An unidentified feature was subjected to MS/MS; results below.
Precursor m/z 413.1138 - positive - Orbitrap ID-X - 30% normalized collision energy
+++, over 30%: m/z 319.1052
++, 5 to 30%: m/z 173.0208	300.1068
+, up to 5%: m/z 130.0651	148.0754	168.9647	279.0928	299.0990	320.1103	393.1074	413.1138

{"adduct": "[M+H]+", "neutral_mass": "412.1068", "precursor_ion": "C19H20F3N2O3S+", "fragments": "319.1052 C17H14F3N2O+, 299.0990 C17H13F2N2O+, 279.0928 C17H12FN2O+, 173.0208 C8H4F3O+", "formula": "C19H19F3N2O3S", "rdbe": "10", "groups": "amide, aniline nitrogen, sulfonamide, benzene ring, trifluoromethyl", "smiles": "CCS(=O)(=O)N1CCCc2cc(NC(=O)c3ccccc3C(F)(F)F)ccc21", "name": "N-[1-(ethanesulfonyl)-1,2,3,4-tetrahydroquinolin-6-yl]-2-(trifluoromethyl)benzamide"}
